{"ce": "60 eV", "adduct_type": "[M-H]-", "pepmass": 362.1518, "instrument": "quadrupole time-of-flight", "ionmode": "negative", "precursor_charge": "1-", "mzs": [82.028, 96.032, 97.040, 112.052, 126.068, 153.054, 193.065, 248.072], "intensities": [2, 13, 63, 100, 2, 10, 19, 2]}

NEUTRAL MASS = 363.1583
FORMULA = C21H21N3O3
FRAGMENTS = 193.065 C14H9O-; 97.040 C4H5N2O-; 96.032 C4H4N2O-
SMILES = Cc1cc(NC(=O)CN(C)C(=O)Cc2ccc(-c3ccccc3)cc2)no1
